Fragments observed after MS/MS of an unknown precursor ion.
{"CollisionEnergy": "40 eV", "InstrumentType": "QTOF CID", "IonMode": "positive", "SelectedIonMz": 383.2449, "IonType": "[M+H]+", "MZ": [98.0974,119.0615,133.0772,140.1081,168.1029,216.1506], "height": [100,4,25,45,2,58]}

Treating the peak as [M+H]+ leaves a neutral of 383.2449 - 1.0073 = 382.2376 Da.
The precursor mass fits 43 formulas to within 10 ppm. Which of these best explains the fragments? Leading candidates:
C19H31FN4O3 -1.0 ppm, 100%
C22H30N4O2 +2.0 ppm, 100%
C20H35N2O3P -2.4 ppm, 100%
C21H35ClN2O2 -2.8 ppm, 100%
C12H28F2N10O2 +3.0 ppm, 100%
Result: C22H30N4O2 (+2.0 ppm, RDBE 10). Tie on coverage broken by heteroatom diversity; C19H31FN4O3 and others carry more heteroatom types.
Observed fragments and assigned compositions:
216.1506 C13H18N3+, loss of C9H13NO2
140.1081 C8H14NO+, loss of C14H17N3O
133.0772 C8H9N2+, loss of C14H22N2O2
119.0615 C7H7N2+, loss of C15H24N2O2
98.0974 C6H12N+, loss of C16H19N3O2
The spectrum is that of N-(1-{3-[(1H-1,3-benzodiazol-1-yl)methyl]piperidine-1-carbonyl}cyclohexyl)acetamide, C22H30N4O2, SMILES CC(=O)NC1(C(=O)N2CCCC(Cn3cnc4ccccc43)C2)CCCCC1.
Closely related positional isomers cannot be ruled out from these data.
